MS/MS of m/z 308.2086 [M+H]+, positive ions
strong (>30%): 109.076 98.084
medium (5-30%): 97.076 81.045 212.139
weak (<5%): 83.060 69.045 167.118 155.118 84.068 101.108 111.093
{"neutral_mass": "307.2008", "candidate_formulas": "C15H25N5O2 (+1.6 ppm), C15H33NOS2 (+3.1 ppm), C10H26ClN9 (+4.4 ppm), C12H29N5O2S (-9.4 ppm), C13H24F3N5 (+9.6 ppm); 9 CHNOPSFCl formulas within 10 ppm", "formula": "C15H25N5O2", "fragments": "212.139 C10H18N3O2+, 109.076 C6H9N2+, 98.084 C5H10N2+, 97.076 C5H9N2+, 81.045 C4H5N2+", "rdbe": "6", "groups": "amide; tertiary amine; piperazine; imidazole", "name": "3-{4-[(1-ethyl-1H-imidazol-5-yl)methyl]piperazin-1-yl}oxolane-3-carboxamide", "smiles": "CCn1cncc1CN1CCN(C2(C(N)=O)CCOC2)CC1", "instrument": "Bruker timsTOF Pro 2", "collision_energy": "40 eV", "ccs": "178.3"}
